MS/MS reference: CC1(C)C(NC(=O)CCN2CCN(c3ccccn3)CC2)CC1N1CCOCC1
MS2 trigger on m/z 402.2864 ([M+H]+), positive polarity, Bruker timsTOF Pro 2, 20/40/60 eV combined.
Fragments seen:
[402.2875, 100] [C22H36N5O2+]|[176.1187, 77] [C10H14N3+]|[121.0765, 69] [C7H9N2+]|[147.0923, 57] [C9H11N2+]|[95.0610, 7] [C5H7N2+]|[119.0608, 6] [C7H7N2+]|[82.0659, 5] [C5H8N+]|[78.0347, 5] [C5H4N+]|[145.0762, 4] [C9H9N2+]|[168.1385, 4] [C10H18NO+]
Collision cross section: 205.3
